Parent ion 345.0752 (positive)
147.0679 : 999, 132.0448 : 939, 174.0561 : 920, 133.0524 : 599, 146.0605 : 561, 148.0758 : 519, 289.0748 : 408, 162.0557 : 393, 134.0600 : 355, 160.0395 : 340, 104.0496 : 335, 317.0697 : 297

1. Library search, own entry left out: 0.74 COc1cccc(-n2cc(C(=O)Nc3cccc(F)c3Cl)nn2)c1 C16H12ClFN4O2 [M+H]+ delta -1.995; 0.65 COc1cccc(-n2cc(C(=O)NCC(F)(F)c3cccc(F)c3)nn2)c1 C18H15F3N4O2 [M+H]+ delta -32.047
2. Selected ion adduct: [M+H]+
3. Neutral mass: 344.0676
4. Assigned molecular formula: C16H13ClN4O3
5. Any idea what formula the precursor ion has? C16H14ClN4O3+
6. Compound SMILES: COc1cccc(-n2cc(C(=O)Nc3cccc(Cl)c3O)nn2)c1
7. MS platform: Bruker timsTOF Pro 2
8. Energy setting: 20/40/60 eV combined
9. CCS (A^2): 180.3
